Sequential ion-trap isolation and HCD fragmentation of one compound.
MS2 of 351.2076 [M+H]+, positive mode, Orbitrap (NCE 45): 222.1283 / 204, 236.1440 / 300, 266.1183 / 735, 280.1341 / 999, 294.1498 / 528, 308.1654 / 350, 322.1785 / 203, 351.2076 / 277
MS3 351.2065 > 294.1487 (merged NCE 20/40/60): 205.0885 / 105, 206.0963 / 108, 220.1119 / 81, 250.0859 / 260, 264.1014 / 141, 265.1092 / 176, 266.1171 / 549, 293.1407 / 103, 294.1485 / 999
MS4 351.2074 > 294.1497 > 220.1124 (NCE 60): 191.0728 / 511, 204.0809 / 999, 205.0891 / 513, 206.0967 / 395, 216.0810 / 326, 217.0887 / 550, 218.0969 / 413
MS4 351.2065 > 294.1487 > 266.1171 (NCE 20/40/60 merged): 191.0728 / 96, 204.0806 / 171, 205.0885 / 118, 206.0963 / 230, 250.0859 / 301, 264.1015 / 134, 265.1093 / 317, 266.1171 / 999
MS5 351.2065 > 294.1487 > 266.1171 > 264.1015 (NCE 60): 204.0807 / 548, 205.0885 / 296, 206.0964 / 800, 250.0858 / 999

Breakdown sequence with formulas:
C22H27N2O2+ -(C3H7N)-> C19H20NO2+ -(C3H6O2)-> C16H14N+
C22H27N2O2+ -(C3H7N)-> C19H20NO2+ -(C2H4)-> C17H16NO2+ -(H2)-> C17H14NO2+
- Write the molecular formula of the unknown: C22H26N2O2
- What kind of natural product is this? Alkaloids / Tryptophan alkaloids / Aspidosperma type
- So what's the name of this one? vinpocetine
- Structure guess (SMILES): CCOC(=O)C1=CC2(CC)CCCN3CCc4c(n1c1ccccc41)C32
- Has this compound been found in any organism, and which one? Catharanthus roseus
